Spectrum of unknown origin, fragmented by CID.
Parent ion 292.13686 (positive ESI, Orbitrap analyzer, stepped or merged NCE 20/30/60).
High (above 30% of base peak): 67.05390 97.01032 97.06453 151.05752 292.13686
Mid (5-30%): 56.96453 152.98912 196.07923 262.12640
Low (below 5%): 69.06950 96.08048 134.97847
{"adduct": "[M+H-H2O]+", "formula": "C16H23NO3S", "smiles": "O=C(NCC1(O)CCOCC1)C1(c2cccs2)CCCC1"}
